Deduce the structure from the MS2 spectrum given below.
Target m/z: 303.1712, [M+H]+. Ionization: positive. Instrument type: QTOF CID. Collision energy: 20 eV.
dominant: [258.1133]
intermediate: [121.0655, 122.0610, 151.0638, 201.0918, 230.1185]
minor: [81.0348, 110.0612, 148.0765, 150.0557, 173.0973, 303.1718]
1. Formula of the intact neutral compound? C17H22N2O3
2. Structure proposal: Cc1ccc(OCC(=O)NCC(c2ccco2)N(C)C)cc1
3. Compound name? N-[2-(dimethylamino)-2-(furan-2-yl)ethyl]-2-(4-methylphenoxy)acetamide
